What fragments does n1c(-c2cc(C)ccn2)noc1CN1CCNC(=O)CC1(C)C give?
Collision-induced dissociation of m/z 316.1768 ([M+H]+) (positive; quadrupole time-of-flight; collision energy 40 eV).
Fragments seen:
major (>30%): 126.0919 [C7H12NO+]
moderate (5-30%): 155.1182 [C8H15N2O+]; 99.0558 [C4H7N2O+]; 83.0496 [C5H7O+]
minor (<5%): 137.1076 [C8H13N2+]; 138.0911 [C8H12NO+]; 113.1076 [C6H13N2+]; 82.0656 [C5H8N+]
Collision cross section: 169.6
